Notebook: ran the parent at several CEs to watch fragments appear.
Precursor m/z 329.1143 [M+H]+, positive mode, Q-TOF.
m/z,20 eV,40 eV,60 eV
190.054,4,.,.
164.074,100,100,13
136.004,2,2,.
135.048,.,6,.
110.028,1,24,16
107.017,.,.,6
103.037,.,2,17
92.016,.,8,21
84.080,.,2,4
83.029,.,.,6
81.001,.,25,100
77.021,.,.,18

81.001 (CH5O2S+) becomes the base peak at high energy, while 164.074 (C6H14NO2S+) holds that role at low energy.
Major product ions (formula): 164.074 C6H14NO2S+; 103.037 C5H5F2+; 92.016 C2H6NOS+; 81.001 CH5O2S+; 77.021 C3H3F2+
Which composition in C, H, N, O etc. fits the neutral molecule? C12H19F3N2O3S
Give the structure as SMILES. CC1CCS(=O)(=O)CCN1C(=O)NCC1(C(F)(F)F)CC1
